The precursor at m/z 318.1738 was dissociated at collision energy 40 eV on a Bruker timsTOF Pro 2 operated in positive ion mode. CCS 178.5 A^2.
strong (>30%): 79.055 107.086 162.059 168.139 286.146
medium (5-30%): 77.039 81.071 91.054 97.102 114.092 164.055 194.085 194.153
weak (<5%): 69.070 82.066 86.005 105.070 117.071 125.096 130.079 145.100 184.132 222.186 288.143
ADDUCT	[M+H]+
FORMULA	C15H27NO4S
NAME	3-cyclopentyl-N-(1,1-dioxo-1lambda6-thiolan-3-yl)-N-(2-methoxyethyl)propanamide
SMILES	COCCN(C(=O)CCC1CCCC1)C1CCS(=O)(=O)C1
